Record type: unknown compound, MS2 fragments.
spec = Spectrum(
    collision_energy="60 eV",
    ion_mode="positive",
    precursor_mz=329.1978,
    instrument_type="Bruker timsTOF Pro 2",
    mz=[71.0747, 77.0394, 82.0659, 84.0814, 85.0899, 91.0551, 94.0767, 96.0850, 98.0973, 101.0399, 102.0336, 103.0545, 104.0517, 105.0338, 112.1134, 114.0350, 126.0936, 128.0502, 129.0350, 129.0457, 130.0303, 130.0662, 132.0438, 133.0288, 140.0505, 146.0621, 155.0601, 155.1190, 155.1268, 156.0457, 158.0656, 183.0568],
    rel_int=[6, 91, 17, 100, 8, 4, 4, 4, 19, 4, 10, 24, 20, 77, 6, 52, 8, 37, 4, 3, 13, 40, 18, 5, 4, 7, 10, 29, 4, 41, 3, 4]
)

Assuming [M+H]+, subtracting the adduct gives 329.1978 - 1.0073 = 328.1905 Da for the neutral.
Searched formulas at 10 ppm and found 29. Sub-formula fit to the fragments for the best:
C18H24N4O2 +1.8 ppm, 96%
C11H21FN10O +6.5 ppm, 75%
C13H22F2N8 -9.2 ppm, 79%
Second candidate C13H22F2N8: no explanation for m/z 126.0936. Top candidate C18H24N4O2: C7H12NO+.
C18H24N4O2 explains the most fragment signal, so it is taken as the formula (+1.8 ppm, 9 rings plus double bonds).
Reading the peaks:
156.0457 C10H6NO+, loss of C8H19N3O
155.1190 C8H15N2O+, loss of C10H10N2O
130.0662 C9H8N+, loss of C9H17N3O2
128.0502 C9H6N+, loss of C9H19N3O2
114.0350 C8H4N+, loss of C10H21N3O2
84.0814 C5H10N+, loss of C13H15N3O2
77.0394 C6H5+, loss of C12H20N4O2; phenyl
For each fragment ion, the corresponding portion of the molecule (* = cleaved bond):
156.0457 *c1c(C)noc1-c1ccccc1
155.1190 *C(=O)N1CCC(CN(C)C)C1
77.0394 *c1ccccc1
Compound: 3-[(dimethylamino)methyl]-N-(3-methyl-5-phenyl-1,2-oxazol-4-yl)pyrrolidine-1-carboxamide. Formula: C18H24N4O2. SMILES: Cc1noc(-c2ccccc2)c1NC(=O)N1CCC(CN(C)C)C1.
